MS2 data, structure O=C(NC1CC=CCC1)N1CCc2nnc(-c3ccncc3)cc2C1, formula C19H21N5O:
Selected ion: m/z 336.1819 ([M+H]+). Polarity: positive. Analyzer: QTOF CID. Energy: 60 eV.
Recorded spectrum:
strong (>30%): 184.0871 156.0811 104.0497
medium (5-30%): 239.0923 213.1133 211.0942 185.0950 183.0917 169.0774 155.0718 154.0657 143.0734 142.0657 141.0573 130.0655 128.0622 127.0544 117.0579 78.0341
